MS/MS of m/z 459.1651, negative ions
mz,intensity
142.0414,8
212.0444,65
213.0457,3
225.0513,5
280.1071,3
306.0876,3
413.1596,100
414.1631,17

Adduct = [M+HCOO]-
Candidate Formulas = C22H21F3N4O (+0.4 ppm), C19H34Cl2FO2P (+2.8 ppm), C17H27F4N2O3P (-6.4 ppm), C17H32FO6PS (+6.7 ppm), C16H29Cl2F5N2 (+9.9 ppm); 151 CHNOPSFCl formulas within 10 ppm
Formula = C22H21F3N4O
Fragments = 413.1596 C22H20F3N4O-; 280.1071 C14H13F3N3-; 212.0444 C9H5F3N3-; 142.0414 C8H4N3-
Neutral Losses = CH2O2 (formic acid from the adduct) to 413.1596
Groups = amide, benzene ring, piperidine, pyrimidine, trifluoromethyl
Smiles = O=C(NCc1ccccc1)C1CCN(c2nc(C(F)(F)F)nc3ccccc23)CC1
Name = N-benzyl-1-[2-(trifluoromethyl)quinazolin-4-yl]piperidine-4-carboxamide
Instrument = Bruker timsTOF Pro 2
Collision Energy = stepped 20/40/60 eV
Ccs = 211.5
